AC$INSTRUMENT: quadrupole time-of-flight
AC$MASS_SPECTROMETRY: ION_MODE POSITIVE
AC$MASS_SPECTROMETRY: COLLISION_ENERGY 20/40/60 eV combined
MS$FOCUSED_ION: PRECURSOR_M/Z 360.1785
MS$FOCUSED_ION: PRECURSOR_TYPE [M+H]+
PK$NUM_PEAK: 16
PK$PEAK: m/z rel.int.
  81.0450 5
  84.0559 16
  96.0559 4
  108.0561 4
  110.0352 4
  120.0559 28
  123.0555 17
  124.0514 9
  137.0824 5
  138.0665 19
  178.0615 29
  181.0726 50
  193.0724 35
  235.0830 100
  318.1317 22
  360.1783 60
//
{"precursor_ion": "C16H22N7O3+", "formula": "C16H21N7O3", "rdbe": "10", "groups": "amide, imidazole, pyrazole, pyrimidine", "name": "3-(1,3-dimethyl-2,6-dioxo-2,3,6,7-tetrahydro-1H-purin-7-yl)-N-[1-(propan-2-yl)-1H-pyrazol-5-yl]propanamide", "smiles": "CC(C)n1nccc1NC(=O)CCn1cnc2c1c(=O)n(C)c(=O)n2C"}
